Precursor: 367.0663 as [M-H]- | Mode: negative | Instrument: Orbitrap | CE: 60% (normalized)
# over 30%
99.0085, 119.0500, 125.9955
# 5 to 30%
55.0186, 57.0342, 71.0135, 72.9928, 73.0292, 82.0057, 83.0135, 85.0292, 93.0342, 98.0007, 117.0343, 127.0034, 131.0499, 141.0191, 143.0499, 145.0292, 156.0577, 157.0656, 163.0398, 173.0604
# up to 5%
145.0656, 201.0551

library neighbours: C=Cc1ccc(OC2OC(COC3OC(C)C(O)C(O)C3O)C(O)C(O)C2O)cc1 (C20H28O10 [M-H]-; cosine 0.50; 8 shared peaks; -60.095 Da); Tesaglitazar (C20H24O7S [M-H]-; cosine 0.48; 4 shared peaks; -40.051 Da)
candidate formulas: C16H16O10 (-2.1 ppm), C13H22ClN2O4PS (+2.5 ppm), C17H18Cl2F4 (+3.8 ppm); 81 CHNOPSFCl formulas within 5 ppm
formula: C16H16O10
rdbe: 9
groups: carboxylic acid; ester; phenol; alcohol; methoxy; benzene ring
smiles: COC(=O)C(O)(CC(=O)O)C(OC(=O)C=Cc1ccc(O)cc1)C(=O)O
name: 3-hydroxy-2-[(E)-3-(4-hydroxyphenyl)prop-2-enoyl]oxy-3-methoxycarbonylpentanedioic acid
